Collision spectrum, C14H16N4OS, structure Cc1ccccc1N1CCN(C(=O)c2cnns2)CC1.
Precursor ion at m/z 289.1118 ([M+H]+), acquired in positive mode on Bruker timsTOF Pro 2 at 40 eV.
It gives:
84.9752 (52) 91.0547 (21) 117.0604 (19) 118.0656 (56) 119.0732 (47) 120.0811 (41) 126.0378 (14) 130.0659 (13) 131.0729 (19) 132.0807 (27) 134.0969 (100) 146.0970 (39) 174.1157 (9) 175.1233 (16) 177.1398 (10) 199.1236 (14)
Collision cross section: 169.8
